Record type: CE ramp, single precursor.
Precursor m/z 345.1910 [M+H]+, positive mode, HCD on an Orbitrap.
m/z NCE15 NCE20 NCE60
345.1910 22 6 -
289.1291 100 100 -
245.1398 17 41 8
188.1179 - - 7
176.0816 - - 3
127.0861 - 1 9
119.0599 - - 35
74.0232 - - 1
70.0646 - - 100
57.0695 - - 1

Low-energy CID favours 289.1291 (C14H17N4O3+), whereas high-energy CID favours 70.0646 (C4H8N+).
fragments	289.1291 C14H17N4O3+, 245.1398 C13H17N4O+, 119.0599 C7H7N2+, 70.0646 C4H8N+
formula	C18H24N4O3
smiles	n1(C2CCN(C(=O)CNC(=O)OC(C)(C)C)C2)cnc2ccccc21
